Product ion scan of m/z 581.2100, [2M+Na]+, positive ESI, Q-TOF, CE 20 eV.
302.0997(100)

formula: C14H17NO5
fragments: 302.0997 C14H17NNaO5+
